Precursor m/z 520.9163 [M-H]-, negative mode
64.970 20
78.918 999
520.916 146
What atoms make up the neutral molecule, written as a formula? C20H16Br2N2O3S
Major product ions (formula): 78.918 Br-
Any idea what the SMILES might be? O=C(Nc1ccc(Br)cc1)c1ccc(Br)c(S(=O)(=O)NCc2ccccc2)c1
Q: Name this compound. RS-1
Which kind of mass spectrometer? Orbitrap ID-X
CE: NCE 20/30/60 merged
